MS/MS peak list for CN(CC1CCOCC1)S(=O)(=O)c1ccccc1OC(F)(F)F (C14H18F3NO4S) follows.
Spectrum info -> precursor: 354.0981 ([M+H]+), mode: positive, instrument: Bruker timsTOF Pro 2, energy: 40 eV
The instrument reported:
m/z = 79.054, 81.070, 93.033, 95.030, 99.081, 109.029, 111.024, 123.036, 156.996, 158.018, 158.992, 224.984
int = 154, 387, 39, 270, 999, 37, 135, 74, 90, 121, 107, 560
ion = C6H7+, C6H9+, C6H5O+, -, C6H11O+, -, -, C3H9NO2S+, -, -, -, C7H4F3O3S+
